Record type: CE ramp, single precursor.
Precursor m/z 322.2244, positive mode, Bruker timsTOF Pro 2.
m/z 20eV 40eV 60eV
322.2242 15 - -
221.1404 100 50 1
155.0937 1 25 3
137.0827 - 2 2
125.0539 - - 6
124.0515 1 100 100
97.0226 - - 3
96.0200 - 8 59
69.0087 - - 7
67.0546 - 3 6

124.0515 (C5H6N3O+) becomes the base peak at high energy, while 221.1404 (C11H17N4O+) holds that role at low energy.
Which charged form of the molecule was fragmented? [M+H]+
Can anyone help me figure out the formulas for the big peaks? 221.1404 C11H17N4O+; 155.0937 C6H11N4O+; 124.0515 C5H6N3O+; 96.0200 C3H2N3O+
Which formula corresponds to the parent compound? C16H27N5O2
Candidate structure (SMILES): CCn1ncc(C(=O)N(C)C2CCCC2N2CCC(OC)C2)n1
Compound: 2-ethyl-N-[(1R,2S)-2-(3-methoxypyrrolidin-1-yl)cyclopentyl]-N-methyl-2H-1,2,3-triazole-4-carboxamide
